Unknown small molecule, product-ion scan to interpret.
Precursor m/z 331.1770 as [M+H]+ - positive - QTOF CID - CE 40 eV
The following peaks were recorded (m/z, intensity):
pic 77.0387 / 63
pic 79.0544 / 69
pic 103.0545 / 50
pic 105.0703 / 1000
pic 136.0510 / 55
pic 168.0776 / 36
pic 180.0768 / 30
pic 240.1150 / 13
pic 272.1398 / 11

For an [M+H]+ ion, the uncharged species has mass 331.1770 - 1.0073 = 330.1697 Da.
39 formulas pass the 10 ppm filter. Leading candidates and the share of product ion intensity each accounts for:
C10H22N10OS -0.5 ppm, 100%
C17H22N4O3 +1.6 ppm, 100%
C14H23FN4O4 -1.8 ppm, 100%
C15H27N2O4P -3.4 ppm, 100%
Candidate C17H22N4O3 preferred (+1.6 ppm, RDBE 9); candidates such as C10H22N10OS achieve the same coverage only with more heteroatom kinds.
Identify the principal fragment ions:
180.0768 C8H10N3O2+, loss of C9H13NO
168.0776 C7H10N3O2+, loss of C10H13NO
136.0510 C6H6N3O+, loss of C11H17NO2
105.0703 C8H9+, loss of C9H14N4O3
103.0545 C8H7+, loss of C9H16N4O3
79.0544 C6H7+, loss of C11H16N4O3
77.0387 C6H5+, loss of C11H18N4O3; phenyl
Best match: N-[1-(2-methoxyethyl)-1H-pyrazol-3-yl]-N'-methyl-N'-[(3-methylphenyl)methyl]ethanediamide (C17H22N4O3), SMILES COCCn1ccc(NC(=O)C(=O)N(C)Cc2cccc(C)c2)n1
